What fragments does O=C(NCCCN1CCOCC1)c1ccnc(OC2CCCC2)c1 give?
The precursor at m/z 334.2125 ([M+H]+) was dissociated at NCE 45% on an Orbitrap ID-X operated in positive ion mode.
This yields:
179.0815 (999), 247.1442 (314), 122.0235 (262), 151.0501 (164), 190.0863 (32), 266.1501 (25), 334.2127 (20)
